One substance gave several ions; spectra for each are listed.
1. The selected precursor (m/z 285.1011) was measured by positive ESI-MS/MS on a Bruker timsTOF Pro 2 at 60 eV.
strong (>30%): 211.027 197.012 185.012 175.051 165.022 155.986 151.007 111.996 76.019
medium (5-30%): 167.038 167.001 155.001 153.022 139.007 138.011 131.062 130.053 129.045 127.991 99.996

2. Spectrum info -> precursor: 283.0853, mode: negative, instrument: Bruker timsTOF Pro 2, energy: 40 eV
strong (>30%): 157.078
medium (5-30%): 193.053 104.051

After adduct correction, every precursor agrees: 284.0938 from 285.1011 as [M+H]+; 284.0926 from 283.0853 as [M-H]-.
Question: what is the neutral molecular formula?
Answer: C13H17ClN2O3
Question: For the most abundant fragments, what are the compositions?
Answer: from the [M+H]+ precursor, 197.012 C8H6ClN2O2+; 175.051 C9H7N2O2+; 165.022 C8H6ClN2+; 155.986 C6H3ClNO2+; 111.996 C5H3ClN+
Question: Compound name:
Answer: 5-chloro-6-(3-ethoxypiperidin-1-yl)pyridine-3-carboxylic acid
Question: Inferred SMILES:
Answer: CCOC1CCCN(c2ncc(C(=O)O)cc2Cl)C1
